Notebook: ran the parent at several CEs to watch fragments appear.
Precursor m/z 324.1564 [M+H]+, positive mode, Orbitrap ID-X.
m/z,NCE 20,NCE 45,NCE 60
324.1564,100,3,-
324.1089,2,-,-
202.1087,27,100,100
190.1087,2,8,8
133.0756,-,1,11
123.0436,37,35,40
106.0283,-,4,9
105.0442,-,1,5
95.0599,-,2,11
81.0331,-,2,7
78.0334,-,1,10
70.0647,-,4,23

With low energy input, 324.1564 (C16H18N7O+) is the prominent product ion; with high energy input, 202.1087 (C10H12N5+) is.
Interpreted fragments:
202.1087 C10H12N5+; 95.0599 C5H7N2+; 70.0647 C4H8N+
Molecular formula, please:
C16H17N7O
Annotated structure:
O=C(NCc1nnc2ccc(N3CCCC3)nn12)c1ccncc1
